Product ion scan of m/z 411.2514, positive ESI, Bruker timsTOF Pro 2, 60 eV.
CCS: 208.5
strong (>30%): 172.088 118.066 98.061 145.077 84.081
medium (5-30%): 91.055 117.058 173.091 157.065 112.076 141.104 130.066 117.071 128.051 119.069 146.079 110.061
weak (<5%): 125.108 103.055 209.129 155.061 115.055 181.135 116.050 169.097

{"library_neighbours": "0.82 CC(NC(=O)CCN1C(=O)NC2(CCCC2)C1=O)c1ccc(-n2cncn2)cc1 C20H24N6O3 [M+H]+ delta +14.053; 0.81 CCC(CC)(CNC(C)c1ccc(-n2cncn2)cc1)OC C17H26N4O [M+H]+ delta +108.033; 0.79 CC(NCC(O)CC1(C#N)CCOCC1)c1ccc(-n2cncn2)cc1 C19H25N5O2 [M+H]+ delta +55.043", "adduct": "[M+H]+", "formula": "C22H30N6O2", "fragments": "172.088 C10H10N3+; 98.061 C5H8NO+; 84.081 C5H10N+", "diagnostic_ions": "91.055 = benzyl/tropylium; 84.081 = tetrahydropyridinium (piperidine type)", "smiles": "C1CC(C(=O)N(C)C(C)c2ccc(-n3cncn3)cc2)CN(C(=O)N2CCCC2)C1"}
